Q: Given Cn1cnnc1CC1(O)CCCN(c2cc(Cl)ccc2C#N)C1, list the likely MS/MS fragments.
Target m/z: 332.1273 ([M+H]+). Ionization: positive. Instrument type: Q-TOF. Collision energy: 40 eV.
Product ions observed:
98.072 (9), 150.103 (6), 165.022 (4), 196.100 (3), 215.041 (2), 216.046 (11), 231.069 (100), 314.117 (3)
